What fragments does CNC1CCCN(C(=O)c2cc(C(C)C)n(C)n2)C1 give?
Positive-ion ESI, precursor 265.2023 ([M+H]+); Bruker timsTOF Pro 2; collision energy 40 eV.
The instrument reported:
mz <- c(151.087, 84.081, 136.064, 234.160, 108.069)
height <- c(100, 17, 5, 4, 2)
ion <- c("C8H11N2O+", "C5H10N+", "C7H8N2O+", "C13H20N3O+", "C6H8N2+")
